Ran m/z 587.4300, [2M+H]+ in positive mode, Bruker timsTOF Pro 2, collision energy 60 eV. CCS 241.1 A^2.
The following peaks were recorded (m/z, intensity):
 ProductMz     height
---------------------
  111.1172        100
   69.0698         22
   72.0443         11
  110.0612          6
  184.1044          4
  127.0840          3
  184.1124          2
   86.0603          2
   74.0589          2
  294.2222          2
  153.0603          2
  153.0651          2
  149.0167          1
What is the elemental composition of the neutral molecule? C16H27N3O2. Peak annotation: 111.1172 C8H15+; 110.0612 C6H8NO+; 69.0698 C5H9+. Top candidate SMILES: CCc1noc(C)c1NC(=O)N(C)C(C)C1CCCCC1. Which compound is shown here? 1-(1-cyclohexylethyl)-3-(3-ethyl-5-methyl-1,2-oxazol-4-yl)-1-methylurea.
